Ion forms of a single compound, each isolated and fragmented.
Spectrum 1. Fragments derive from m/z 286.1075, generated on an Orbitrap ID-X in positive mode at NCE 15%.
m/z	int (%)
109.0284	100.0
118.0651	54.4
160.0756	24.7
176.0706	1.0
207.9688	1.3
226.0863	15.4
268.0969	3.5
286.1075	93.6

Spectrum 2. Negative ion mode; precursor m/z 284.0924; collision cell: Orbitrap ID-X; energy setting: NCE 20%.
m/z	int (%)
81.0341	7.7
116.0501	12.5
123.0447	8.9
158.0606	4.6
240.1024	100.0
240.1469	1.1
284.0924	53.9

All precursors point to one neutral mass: 285.1002 from 286.1075 as [M+H]+; 285.0997 from 284.0924 as [M-H]-.
- Anyone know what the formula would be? C16H15NO4
- Determine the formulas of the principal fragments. from the [M-H]- precursor, 240.1024 C15H14NO2-, 158.0606 C10H8NO-, 123.0447 C7H7O2-, 116.0501 C8H6N-, 81.0341 C5H5O-
- Compound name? 2-[1-(5-methylfuran-2-carbonyl)-2,3-dihydro-1H-indol-3-yl]acetic acid
- What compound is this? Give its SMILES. Cc1ccc(C(=O)N2CC(CC(=O)O)c3ccccc32)o1
